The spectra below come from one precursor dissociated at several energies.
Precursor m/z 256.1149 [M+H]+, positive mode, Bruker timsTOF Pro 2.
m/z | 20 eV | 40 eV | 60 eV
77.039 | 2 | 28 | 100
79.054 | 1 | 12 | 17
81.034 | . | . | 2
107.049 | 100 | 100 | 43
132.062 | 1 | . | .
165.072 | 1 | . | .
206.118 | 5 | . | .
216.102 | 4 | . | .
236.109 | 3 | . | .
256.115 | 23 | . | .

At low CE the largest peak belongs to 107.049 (C7H7O+); by high CE, 77.039 (C6H5+) is largest.
Q: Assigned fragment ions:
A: 107.049 C7H7O+, 79.054 C6H7+, 77.039 C6H5+
Q: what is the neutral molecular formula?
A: C13H15F2NO2
Q: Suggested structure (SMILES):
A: CC1C(C(=O)N(C)Cc2cccc(O)c2)C1(F)F
